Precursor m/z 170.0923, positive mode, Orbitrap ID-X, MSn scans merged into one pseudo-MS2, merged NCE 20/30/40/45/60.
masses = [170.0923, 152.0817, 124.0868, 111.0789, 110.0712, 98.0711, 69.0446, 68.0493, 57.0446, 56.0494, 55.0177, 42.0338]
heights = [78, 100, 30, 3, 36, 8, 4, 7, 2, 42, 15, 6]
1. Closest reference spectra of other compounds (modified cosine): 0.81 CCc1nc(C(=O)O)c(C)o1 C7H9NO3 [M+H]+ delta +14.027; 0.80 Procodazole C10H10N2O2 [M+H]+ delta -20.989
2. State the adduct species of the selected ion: [M+H]+
3. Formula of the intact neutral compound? C7H11N3O2
4. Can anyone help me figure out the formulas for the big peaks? 152.0817 C7H10N3O+; 124.0868 C6H10N3+; 110.0712 C5H8N3+
5. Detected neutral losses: H2O (water) to 152.0817, CH2O2 (formic acid (or H2O + CO)) to 124.0868, C2H4O2 (acetic acid) to 110.0712
6. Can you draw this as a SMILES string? Cc1nnc(CCC(=O)O)n1C
